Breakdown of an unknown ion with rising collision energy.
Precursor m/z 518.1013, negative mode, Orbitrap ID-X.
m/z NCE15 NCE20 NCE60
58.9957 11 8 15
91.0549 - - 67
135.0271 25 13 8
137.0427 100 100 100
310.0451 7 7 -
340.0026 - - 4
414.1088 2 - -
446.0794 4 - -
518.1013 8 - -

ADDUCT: [M-H]-
FORMULA: C29H26ClNO2S2
SMILES: C(Cc1ccccc1)SC(SCCC(=O)O)c1ccc(C=Cc2ccnc3cc(Cl)ccc23)cc1
